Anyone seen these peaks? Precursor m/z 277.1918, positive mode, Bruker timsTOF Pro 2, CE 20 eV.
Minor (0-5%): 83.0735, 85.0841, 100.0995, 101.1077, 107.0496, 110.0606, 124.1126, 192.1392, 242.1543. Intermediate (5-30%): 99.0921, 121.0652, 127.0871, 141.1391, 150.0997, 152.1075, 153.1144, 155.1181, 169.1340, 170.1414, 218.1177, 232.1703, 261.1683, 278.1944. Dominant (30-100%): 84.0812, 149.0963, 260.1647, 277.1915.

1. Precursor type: [M+H]+
2. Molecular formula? C16H24N2O2
3. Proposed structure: C1CCN(C(=O)C(CC)Oc2ccccc2C)CC1N
